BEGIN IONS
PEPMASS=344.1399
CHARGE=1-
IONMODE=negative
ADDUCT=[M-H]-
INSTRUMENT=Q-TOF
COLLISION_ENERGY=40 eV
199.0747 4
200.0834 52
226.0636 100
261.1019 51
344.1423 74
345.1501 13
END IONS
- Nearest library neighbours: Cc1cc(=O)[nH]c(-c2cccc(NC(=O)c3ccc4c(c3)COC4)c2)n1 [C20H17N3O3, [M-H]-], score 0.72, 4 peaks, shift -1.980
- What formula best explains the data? C21H19N3O2
- Which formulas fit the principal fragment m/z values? 226.0636 C12H8N3O2-; 200.0834 C11H10N3O-
- Enter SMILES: Cc1cc(=O)[nH]c(-c2cccc(NC(=O)c3ccc4c(c3)CCC4)c2)n1
